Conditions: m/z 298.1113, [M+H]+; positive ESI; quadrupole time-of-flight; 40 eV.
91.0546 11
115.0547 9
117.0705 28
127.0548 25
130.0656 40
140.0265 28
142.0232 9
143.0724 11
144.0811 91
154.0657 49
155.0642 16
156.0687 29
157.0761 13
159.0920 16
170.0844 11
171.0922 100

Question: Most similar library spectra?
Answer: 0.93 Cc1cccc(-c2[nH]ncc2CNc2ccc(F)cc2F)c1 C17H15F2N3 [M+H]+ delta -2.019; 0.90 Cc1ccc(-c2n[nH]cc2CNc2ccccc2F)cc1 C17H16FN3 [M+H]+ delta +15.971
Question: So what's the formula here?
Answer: C17H16ClN3
Question: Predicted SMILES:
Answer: Cc1cccc(-c2[nH]ncc2CNc2ccc(Cl)cc2)c1
